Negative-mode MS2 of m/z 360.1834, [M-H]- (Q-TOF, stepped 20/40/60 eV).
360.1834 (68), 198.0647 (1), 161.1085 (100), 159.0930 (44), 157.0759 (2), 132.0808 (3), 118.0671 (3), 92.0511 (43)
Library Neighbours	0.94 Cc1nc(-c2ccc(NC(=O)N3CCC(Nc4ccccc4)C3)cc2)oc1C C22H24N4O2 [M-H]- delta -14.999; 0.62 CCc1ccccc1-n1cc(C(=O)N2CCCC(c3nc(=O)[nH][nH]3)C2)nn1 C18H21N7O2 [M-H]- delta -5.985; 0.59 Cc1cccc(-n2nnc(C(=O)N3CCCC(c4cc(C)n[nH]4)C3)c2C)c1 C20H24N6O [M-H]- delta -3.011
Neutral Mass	361.1903
Candidate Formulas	C18H32FNOS2 (-0.7 ppm), C21H23N5O (+1.2 ppm), C17H28FNO6 (+1.7 ppm); 43 CHNOPSFCl formulas within 10 ppm
Formula	C21H23N5O
Precursor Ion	C21H22N5O-
Fragments	161.1085 C10H13N2-; 159.0930 C10H11N2-; 92.0511 C6H6N-
Smiles	Cc1c(NC(=O)N2CCC(Nc3ccccc3)C2)cnn1-c1ccccc1
